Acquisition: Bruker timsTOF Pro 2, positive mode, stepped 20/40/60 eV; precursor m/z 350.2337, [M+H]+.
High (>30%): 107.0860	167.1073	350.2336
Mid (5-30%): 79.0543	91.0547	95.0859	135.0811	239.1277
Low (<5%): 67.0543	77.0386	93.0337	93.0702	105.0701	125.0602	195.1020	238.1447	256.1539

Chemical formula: C20H31NO4. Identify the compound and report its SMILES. O1CCN(C(=O)C23CCC(C(=O)OC)(CC2)CC3)CC12CCCCC2.
